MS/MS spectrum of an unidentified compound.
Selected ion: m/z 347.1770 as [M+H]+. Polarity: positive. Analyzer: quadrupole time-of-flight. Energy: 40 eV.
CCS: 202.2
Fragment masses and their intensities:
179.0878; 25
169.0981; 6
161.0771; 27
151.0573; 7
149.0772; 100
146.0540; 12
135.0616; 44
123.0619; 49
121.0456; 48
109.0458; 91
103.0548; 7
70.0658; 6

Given [M+H]+, one obtains M = 347.1770 - 1.0073 = 346.1697 Da.
55 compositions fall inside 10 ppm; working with C19H23FN2O3 (+1.3 ppm; RDBE 9).
With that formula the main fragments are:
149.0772 C10H10F+, loss of C9H14N2O3
135.0616 C9H8F+, loss of C10H16N2O3
123.0619 C8H8F+, loss of C11H16N2O3
121.0456 C8H6F+, loss of C11H18N2O3
109.0458 C7H6F+, loss of C12H18N2O3; fluorobenzyl
Structure: N1(C2CC2)CC(C(=O)NC2(c3ccc(F)cc3)CCOCC2)CC1=O (C19H23FN2O3).
